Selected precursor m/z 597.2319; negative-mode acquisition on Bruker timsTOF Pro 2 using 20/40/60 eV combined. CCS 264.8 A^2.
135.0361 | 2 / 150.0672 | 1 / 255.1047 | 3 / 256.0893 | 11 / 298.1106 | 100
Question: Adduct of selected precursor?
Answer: [2M-H]-
Question: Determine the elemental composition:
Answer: C15H14FN5O
Question: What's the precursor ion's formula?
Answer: C30H27F2N10O2-
Question: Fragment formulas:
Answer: 298.1106 C15H13FN5O-; 256.0893 C14H11FN3O-
Question: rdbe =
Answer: 11
Question: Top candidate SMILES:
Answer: N#Cc1c(F)cccc1N1CCC(c2cc(O)nc(N)n2)C1
